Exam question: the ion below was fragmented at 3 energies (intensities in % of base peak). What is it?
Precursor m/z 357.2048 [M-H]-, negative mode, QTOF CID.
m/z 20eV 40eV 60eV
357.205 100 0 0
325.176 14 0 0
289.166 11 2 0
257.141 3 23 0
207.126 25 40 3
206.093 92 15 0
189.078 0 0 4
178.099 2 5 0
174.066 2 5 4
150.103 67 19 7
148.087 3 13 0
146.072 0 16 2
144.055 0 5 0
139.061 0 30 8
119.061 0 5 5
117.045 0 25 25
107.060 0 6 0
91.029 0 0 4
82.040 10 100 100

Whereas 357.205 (C18H25N6O2-) is the most intense fragment under gentle conditions, 82.040 (C3H4N3-) prevails under harsh ones.
Give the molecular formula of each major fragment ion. 325.176 C17H21N6O-, 289.166 C15H21N4O2-, 257.141 C14H17N4O-, 207.126 C10H15N4O-, 206.093 C10H12N3O2-, 150.103 C8H12N3-, 148.087 C8H10N3-, 146.072 C8H8N3-. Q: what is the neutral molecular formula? C18H26N6O2. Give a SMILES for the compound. COC1CC(c2ncc[nH]2)N(CC(=O)Nc2ccnn2C2CCCC2)C1. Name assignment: N-(1-cyclopentyl-1H-pyrazol-5-yl)-2-[(4R)-2-(1H-imidazol-2-yl)-4-methoxypyrrolidin-1-yl]acetamide.
